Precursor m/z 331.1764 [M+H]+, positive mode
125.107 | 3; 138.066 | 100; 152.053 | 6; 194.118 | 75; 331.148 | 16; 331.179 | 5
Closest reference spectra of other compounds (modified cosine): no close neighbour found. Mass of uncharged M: 330.1692. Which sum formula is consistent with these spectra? C17H22N4O3. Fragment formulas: 194.118 C11H16NO2+, 138.066 C6H8N3O+. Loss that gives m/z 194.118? C6H7N3O. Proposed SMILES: COc1cc2c(cc1OC)CN(C(=O)Nc1cc(C)nn1C)CC2. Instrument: Orbitrap ID-X. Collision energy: NCE 20.
